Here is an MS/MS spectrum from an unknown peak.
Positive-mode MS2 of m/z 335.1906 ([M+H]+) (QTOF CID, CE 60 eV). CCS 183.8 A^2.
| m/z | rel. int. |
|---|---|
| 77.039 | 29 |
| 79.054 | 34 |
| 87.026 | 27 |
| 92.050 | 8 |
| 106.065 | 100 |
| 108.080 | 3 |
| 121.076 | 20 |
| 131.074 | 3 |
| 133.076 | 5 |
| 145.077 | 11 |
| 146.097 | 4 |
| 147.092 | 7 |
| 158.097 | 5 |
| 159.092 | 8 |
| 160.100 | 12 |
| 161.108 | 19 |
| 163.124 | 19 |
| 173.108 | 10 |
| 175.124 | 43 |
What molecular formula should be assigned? C17H26N4OS. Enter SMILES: Cc1ccc(CNC(=O)N(C)C2CCSC2)c(N2CCCC2)n1. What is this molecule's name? 3-methyl-1-{[6-methyl-2-(pyrrolidin-1-yl)pyridin-3-yl]methyl}-3-(thiolan-3-yl)urea.
